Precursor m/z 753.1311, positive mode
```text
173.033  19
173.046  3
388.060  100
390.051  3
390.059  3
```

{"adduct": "[2M+Na]+", "neutral_mass": "365.0698", "formula": "C17H17Cl2N3O2", "instrument": "Bruker timsTOF Pro 2", "collision_energy": "stepped 20/40/60 eV", "ccs": "254.7"}
